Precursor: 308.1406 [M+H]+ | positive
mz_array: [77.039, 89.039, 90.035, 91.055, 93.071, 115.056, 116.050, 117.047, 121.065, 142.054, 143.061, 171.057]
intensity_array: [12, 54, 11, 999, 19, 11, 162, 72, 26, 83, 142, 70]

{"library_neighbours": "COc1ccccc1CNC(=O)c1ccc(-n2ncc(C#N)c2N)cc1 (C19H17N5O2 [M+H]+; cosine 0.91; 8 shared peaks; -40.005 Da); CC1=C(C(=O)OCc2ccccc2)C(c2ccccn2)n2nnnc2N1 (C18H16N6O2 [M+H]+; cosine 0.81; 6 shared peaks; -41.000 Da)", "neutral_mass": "307.1321", "formula": "C18H17N3O2", "diagnostic_ions": "91.055 = benzyl/tropylium", "groups": "amide, methoxy, benzene ring, pyrazole", "name": "N-[(2-methoxyphenyl)methyl]-4-(1H-pyrazol-1-yl)benzamide", "smiles": "COc1ccccc1CNC(=O)c1ccc(-n2cccn2)cc1", "instrument": "Bruker timsTOF Pro 2", "collision_energy": "60 eV", "ccs": "242.1"}
